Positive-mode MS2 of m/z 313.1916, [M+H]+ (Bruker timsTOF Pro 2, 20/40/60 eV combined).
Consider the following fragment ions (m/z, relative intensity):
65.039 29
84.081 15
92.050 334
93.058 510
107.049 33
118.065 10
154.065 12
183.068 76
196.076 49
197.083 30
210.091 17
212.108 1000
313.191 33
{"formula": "C19H24N2O2", "smiles": "CC(NCC1(O)CCC1)c1cccc(OCc2ccccn2)c1"}
